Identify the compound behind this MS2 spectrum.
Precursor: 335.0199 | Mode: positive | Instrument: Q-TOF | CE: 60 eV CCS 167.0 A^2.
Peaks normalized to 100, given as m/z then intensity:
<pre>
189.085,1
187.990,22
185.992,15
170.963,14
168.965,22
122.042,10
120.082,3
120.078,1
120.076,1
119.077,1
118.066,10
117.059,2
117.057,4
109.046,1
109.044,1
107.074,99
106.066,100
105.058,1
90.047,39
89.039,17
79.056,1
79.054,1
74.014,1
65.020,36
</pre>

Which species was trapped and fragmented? [M+H]+. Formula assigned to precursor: C12H14BrF2N2O2+. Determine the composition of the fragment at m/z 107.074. C7H9N+. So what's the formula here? C12H13BrF2N2O2. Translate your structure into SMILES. Cc1cc(Br)ccc1NC(=O)CNC(=O)C(C)(F)F. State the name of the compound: N-{[(4-bromo-2-methylphenyl)carbamoyl]methyl}-2,2-difluoropropanamide.
